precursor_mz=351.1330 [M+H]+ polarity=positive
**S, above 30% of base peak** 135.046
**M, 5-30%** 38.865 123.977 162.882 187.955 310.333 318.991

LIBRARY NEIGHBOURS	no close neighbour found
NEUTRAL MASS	350.1242
FORMULA	C18H17F3N2O2
PRECURSOR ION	C18H18F3N2O2+
SMILES	O=C(O)c1cccc(CNc2ccc3c(c2)CN(CC(F)(F)F)C3)c1
NAME	3-({[2-(2,2,2-trifluoroethyl)-2,3-dihydro-1H-isoindol-5-yl]amino}methyl)benzoic acid
INSTRUMENT	Bruker timsTOF Pro 2
COLLISION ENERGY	40 eV
